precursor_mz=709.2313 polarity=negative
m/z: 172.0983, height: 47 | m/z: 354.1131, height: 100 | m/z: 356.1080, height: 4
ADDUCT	[2M-H]-
NEUTRAL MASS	355.1187
FORMULA	C17H22ClNO5
PRECURSOR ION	C34H43Cl2N2O10-
FRAGMENTS	172.0983 C8H14NO3-
SMILES	COc1ccc(Cl)cc1CC(=O)NCC(C(=O)O)C1CCOCC1
INSTRUMENT	Bruker timsTOF Pro 2
COLLISION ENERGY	20/40/60 eV combined
CCS	254.7
